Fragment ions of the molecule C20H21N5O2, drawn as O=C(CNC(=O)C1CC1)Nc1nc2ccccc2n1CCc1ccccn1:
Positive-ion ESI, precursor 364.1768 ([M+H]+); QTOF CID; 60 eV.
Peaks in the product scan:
[106.066, 100] <C7H8N+>,[134.072, 47] <C7H8N3+>,[78.035, 13] <C5H4N+>,[146.072, 5] <C8H8N3+>,[92.051, 3] <C6H6N+>
